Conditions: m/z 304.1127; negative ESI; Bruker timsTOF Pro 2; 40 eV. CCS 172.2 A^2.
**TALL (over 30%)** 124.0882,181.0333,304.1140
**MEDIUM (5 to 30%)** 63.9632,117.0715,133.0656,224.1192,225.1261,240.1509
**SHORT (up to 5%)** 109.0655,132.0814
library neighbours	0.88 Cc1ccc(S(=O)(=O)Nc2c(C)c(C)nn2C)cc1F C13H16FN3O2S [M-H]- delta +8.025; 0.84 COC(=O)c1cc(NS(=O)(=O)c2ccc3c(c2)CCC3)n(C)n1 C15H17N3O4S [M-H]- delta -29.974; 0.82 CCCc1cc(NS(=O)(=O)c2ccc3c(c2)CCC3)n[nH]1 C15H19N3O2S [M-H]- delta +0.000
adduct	[M-H]-
formula	C15H19N3O2S
smiles	c1(S(=O)(=O)Nc2c(C)c(C)nn2C)ccc2c(c1)CCC2
